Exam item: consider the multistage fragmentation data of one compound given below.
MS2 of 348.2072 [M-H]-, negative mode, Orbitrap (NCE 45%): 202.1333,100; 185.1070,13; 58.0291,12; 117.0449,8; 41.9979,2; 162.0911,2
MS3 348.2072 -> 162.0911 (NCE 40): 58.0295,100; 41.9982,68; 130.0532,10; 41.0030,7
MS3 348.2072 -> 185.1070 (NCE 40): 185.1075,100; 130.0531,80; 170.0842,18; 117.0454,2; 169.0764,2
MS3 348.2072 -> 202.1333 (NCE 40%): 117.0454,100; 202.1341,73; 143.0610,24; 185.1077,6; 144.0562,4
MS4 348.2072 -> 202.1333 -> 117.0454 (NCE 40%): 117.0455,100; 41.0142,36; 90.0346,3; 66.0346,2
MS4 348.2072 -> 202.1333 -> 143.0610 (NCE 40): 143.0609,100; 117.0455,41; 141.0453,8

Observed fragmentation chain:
C22H26N3O- -(C10H13NO)-> C12H13N2-
{"formula": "C22H27N3O", "smiles": "CC(C)CC(NC(=O)CCCc1ccccc1)c1nc2ccccc2[nH]1"}
